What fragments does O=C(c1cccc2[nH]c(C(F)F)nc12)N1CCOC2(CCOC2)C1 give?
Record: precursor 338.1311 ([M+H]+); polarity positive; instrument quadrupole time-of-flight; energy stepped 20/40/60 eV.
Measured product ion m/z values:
- (83.050 6%)
- (116.037 3%)
- (117.045 8%)
- (140.031 3%)
- (147.036 3%)
- (155.025 3%)
- (167.042 21%)
- (175.031 6%)
- (195.037 100%)
- (213.047 3%)
- (238.080 4%)
- (338.132 35%)
